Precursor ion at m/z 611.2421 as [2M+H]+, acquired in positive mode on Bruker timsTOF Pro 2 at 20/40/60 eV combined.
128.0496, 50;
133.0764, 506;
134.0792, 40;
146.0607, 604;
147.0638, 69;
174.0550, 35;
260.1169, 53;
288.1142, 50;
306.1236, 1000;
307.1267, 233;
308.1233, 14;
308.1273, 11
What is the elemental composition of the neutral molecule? C18H15N3O2. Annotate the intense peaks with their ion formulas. 306.1236 C18H16N3O2+; 146.0607 C9H8NO+; 133.0764 C8H9N2+. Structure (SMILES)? O=C1CC(C(=O)Nc2ccc3[nH]ccc3c2)c2ccccc2N1. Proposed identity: N-(1H-indol-5-yl)-2-oxo-1,2,3,4-tetrahydroquinoline-4-carboxamide.
